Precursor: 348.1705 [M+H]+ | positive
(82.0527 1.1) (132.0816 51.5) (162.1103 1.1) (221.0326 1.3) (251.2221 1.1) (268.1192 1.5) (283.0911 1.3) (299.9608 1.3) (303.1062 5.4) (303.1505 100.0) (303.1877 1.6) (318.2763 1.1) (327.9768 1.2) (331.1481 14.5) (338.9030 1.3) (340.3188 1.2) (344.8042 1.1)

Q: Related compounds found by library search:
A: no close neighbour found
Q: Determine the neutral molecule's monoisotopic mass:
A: 347.1634
Q: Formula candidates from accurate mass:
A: C21H21N3O2 (-0.4 ppm), C11H19F2N9O2 (+0.7 ppm), C9H18F5N9 (+7.8 ppm); 48 CHNOPSFCl formulas within 10 ppm
Q: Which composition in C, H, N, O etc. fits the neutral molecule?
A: C21H21N3O2
Q: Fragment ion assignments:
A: 331.1481 C21H19N2O2+, 303.1505 C20H19N2O+, 132.0816 C9H10N+
Q: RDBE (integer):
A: 13
Q: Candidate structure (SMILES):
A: Cc1cccc2c(CC(=O)N3Cc4ccccc4CC3C(N)=O)c[nH]c12
Q: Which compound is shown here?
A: (3S)-2-[2-(7-methyl-1H-indol-3-yl)acetyl]-1,2,3,4-tetrahydroisoquinoline-3-carboxamide
Q: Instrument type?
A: Bruker timsTOF Pro 2
Q: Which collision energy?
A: 20 eV
Q: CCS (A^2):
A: 248.4
